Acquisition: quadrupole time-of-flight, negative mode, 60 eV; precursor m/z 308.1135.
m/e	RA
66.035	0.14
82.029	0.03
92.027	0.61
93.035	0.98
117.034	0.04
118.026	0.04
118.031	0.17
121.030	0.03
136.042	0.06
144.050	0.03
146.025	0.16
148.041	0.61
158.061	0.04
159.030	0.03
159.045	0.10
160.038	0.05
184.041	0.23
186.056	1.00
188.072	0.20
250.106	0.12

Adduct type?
[M-H]-
Monoisotopic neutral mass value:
309.1212
Possible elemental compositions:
C15H19NO6 (-1.5 ppm), C9H20N5O5P (+1.8 ppm), C10H19F4NO5 (+2.7 ppm), C9H20F4N3O2P (-7.0 ppm), C11H20F5NOS (+7.1 ppm); 31 CHNOPSFCl formulas within 10 ppm
Top-ranked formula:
C15H19NO6
Which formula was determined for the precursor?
C15H18NO6-
Interpreted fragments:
188.072 C11H10NO2-; 186.056 C11H8NO2-; 184.041 C11H6NO2-; 148.041 C8H6NO2-; 146.025 C8H4NO2-; 118.031 C7H4NO-; 93.035 C6H5O-; 92.027 C6H4O-
2D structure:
COC1CN(C(=O)c2cccc(OCC(=O)O)c2)CC1OC
